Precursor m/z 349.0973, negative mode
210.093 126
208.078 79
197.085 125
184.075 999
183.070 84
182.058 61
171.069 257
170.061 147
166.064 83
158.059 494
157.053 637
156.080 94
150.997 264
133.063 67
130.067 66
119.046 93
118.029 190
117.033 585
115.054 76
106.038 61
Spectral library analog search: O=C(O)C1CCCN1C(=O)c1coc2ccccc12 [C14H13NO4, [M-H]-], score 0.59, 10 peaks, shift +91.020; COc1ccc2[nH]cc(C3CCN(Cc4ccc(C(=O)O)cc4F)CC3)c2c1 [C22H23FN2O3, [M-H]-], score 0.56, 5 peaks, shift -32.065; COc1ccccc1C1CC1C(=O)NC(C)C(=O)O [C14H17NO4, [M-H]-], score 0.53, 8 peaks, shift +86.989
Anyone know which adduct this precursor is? [M-H]-
Which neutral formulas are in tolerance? C17H19ClN2O4 (+3.5 ppm), C8H18ClF3N8S (+8.6 ppm), C14H21Cl2FN4O (-8.8 ppm), C9H24FN4O3PS2 (+9.8 ppm); 105 CHNOPSFCl formulas within 10 ppm
Write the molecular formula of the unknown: C17H19ClN2O4
Assigned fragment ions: 170.061 C11H8NO-, 150.997 C8H4ClO-, 117.033 C8H5O-
Best-matching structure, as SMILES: CNC(=O)C1CCC(C(=O)O)N(Cc2c(Cl)oc3ccccc23)C1
Which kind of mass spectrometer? Bruker timsTOF Pro 2
Energy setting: 60 eV
Collision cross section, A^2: 200.7
